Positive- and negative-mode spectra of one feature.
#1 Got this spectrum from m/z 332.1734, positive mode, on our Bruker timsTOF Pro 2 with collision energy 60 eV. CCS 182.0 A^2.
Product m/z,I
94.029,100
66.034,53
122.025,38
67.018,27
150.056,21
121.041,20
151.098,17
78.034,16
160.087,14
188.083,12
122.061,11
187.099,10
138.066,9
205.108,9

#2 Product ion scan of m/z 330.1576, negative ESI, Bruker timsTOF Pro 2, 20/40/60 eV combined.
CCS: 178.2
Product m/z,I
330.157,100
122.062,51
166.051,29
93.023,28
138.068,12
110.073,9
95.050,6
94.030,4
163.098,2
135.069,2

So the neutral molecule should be 331.1661 from 332.1734 as [M+H]+, 331.1649 from 330.1576 as [M-H]-.
Q: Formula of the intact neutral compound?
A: C16H21N5O3
Q: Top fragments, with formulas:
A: from the [M+H]+ precursor, 150.056 C8H8NO2+; 122.025 C6H4NO2+; 94.029 C5H4NO+; 67.018 C4H3O+; 66.034 C4H4N+
Q: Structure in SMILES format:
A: CCOc1cc(C(=O)N2CCOC(c3nc(CC)n[nH]3)C2)ccn1
